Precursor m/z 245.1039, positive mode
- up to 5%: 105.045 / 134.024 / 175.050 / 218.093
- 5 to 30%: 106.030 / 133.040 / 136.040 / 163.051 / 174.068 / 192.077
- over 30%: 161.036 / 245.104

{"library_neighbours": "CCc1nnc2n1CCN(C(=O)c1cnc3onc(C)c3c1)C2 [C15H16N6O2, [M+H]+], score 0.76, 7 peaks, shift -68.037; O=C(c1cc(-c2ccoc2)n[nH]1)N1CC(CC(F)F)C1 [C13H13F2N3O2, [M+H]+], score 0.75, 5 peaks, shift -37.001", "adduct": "[M+H]+", "formula": "C12H12N4O2", "smiles": "n1cc(C(=O)N(C)CCC#N)cc2c(C)noc12", "instrument": "Bruker timsTOF Pro 2", "collision_energy": "20 eV", "ccs": "156.7"}
